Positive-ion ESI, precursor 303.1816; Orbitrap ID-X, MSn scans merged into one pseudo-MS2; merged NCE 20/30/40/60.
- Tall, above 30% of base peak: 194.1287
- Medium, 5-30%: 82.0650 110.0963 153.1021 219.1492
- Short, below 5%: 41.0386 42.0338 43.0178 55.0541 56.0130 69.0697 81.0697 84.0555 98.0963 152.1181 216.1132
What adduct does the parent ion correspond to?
[M+H]+
What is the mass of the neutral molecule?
302.1743
Which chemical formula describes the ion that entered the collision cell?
C16H23N4O2+
Which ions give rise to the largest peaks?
219.1492 C13H19N2O+; 194.1287 C10H16N3O+; 110.0963 C7H12N+
Interpret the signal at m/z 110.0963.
C7H12N+
Determine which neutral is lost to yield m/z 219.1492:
C3H4N2O
Molecular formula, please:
C16H22N4O2
Unsaturation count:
8
Present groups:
tertiary amine; pyridine; piperidine
Compound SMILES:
Cc1nc(CN2CCC(COc3ccncc3C)CC2)no1
